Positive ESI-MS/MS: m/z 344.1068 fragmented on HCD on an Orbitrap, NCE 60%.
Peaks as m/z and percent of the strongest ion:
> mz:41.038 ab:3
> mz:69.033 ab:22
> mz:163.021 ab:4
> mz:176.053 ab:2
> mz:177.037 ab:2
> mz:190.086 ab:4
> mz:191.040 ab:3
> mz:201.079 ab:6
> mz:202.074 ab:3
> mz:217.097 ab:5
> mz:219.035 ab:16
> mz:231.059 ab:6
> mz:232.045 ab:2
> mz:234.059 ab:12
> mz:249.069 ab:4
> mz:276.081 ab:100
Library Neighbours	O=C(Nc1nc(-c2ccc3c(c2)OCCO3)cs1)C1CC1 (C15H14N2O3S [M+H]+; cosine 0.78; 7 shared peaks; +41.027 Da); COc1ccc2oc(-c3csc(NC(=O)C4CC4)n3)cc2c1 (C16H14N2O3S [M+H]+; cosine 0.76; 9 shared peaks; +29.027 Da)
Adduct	[M+H]+
Neutral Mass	343.0991
Candidate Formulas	C17H17N3O3S (+1.3 ppm), C12H20F3N3OS2 (-1.4 ppm), C15H19FNO5P (+3.0 ppm), C14H24ClF2NS2 (-3.4 ppm); 38 CHNOPSFCl formulas within 5 ppm
Formula	C17H17N3O3S
Fragments	276.081 C13H14N3O2S+, 231.059 C12H11N2OS+, 69.033 C4H5O+, 41.038 C3H5+
Smiles	Cc1sc(NC(=O)C2CC2)nc1-c1ccc2c(c1)N(C)C(=O)CO2
